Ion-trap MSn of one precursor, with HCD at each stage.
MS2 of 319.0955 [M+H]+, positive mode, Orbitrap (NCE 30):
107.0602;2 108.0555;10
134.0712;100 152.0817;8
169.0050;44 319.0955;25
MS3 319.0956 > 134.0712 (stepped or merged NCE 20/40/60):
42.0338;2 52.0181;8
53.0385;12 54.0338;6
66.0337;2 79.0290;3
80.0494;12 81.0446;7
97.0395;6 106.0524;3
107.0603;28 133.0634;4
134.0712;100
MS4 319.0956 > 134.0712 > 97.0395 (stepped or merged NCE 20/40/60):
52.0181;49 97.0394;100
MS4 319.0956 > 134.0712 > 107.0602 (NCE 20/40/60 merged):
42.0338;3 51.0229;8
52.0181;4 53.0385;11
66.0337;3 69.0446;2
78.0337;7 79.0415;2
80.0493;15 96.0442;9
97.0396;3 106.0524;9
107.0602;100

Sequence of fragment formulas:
C15H16ClN4O2+ -(C8H8ClNO2)-> C7H8N3+ -(CHN)-> C6H7N2+
{"formula": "C15H15ClN4O2", "name": "5-chloro-2-methoxy-N-[1-(pyrazin-2-yl)azetidin-3-yl]benzamide", "smiles": "COc1ccc(Cl)cc1C(=O)NC1CN(c2cnccn2)C1"}
